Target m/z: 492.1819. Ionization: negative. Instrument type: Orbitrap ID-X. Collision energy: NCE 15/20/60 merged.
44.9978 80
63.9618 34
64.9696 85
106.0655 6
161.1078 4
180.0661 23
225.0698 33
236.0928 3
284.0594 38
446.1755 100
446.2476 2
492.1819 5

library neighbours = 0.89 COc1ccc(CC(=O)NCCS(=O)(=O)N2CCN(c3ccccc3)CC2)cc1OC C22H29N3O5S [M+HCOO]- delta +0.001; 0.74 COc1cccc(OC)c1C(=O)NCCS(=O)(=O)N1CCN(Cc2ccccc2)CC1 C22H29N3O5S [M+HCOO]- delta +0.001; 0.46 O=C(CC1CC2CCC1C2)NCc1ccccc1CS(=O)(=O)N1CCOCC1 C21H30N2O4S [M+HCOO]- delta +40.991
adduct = [M+HCOO]-
formula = C22H29N3O5S
neutral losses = CH2O2 (formic acid from the adduct) to 446.1755
smiles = COc1cc(OC)cc(C(=O)NCCCS(=O)(=O)N2CCN(c3ccccc3)CC2)c1
